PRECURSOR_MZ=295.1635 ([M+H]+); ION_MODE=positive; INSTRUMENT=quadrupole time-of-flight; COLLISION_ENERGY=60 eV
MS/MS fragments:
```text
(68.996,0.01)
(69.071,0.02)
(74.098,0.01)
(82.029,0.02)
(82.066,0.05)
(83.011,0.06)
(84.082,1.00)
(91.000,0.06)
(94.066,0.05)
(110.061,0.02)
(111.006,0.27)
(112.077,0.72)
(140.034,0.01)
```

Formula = C13H21F3N2O2
Smiles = CC(C)N(C)C(=O)C1CCCN(C(=O)CC(F)(F)F)C1
